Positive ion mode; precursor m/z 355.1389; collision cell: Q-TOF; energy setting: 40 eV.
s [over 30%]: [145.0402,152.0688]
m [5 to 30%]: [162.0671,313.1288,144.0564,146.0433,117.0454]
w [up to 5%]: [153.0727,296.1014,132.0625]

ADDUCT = [M+H]+
FORMULA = C16H17F3N4O2
SMILES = CC(=O)N1CC(NC(=O)c2cn3ccccc3n2)CCC1C(F)(F)F
